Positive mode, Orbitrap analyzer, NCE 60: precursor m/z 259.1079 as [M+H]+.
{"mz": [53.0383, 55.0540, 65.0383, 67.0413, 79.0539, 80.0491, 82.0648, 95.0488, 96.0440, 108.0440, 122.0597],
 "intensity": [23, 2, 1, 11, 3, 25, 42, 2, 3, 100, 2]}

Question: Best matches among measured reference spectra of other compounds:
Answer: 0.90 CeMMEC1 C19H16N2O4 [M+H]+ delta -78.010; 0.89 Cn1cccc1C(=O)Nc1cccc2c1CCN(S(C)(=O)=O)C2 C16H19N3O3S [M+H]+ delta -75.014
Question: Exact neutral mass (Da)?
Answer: 258.1004
Question: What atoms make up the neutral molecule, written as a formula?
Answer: C14H14N2O3
Question: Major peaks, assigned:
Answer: 108.0440 C6H6NO+; 82.0648 C5H8N+; 80.0491 C5H6N+
Question: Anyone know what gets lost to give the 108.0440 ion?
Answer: C8H9NO2
Question: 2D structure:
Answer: Cc1cc(NC(=O)c2cccn2C)ccc1C(=O)O
